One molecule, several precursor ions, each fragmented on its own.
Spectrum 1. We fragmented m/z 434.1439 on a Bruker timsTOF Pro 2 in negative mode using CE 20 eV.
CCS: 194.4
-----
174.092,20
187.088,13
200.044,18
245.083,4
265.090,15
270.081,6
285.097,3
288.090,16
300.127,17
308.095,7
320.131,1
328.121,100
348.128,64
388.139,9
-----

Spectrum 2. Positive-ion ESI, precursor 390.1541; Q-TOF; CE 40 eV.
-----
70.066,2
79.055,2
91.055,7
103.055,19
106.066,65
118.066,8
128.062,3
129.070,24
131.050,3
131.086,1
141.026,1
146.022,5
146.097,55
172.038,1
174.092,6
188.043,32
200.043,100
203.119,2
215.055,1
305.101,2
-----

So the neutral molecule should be 389.1457 from 434.1439 as [M+HCOO]-, 389.1468 from 390.1541 as [M+H]+.
FORMULA: C19H18F3N5O
FRAGMENTS: from the [M+HCOO]- precursor, 388.139 C19H17F3N5O-, 328.121 C19H14N5O-, 200.044 C8H5F3N3-, 187.088 C11H11N2O-, 174.092 C11H12NO-
SMILES: O=C(NC1CC1)C(NCc1nnc2ccc(C(F)(F)F)cn12)c1ccccc1
